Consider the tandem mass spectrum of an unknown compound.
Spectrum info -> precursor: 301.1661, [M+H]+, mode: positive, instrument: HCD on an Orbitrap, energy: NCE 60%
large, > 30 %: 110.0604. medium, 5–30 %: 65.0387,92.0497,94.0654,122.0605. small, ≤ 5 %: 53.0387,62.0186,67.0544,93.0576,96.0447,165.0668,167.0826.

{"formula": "C16H20N4O2", "smiles": "COc1ncccc1CN(C)C(=O)c1n[nH]c2c1CCCC2", "name": "N-[(2-METHOXYPYRIDIN-3-YL)METHYL]-N-METHYL-4,5,6,7-TETRAHYDRO-1H-INDAZOLE-3-CARBOXAMIDE"}
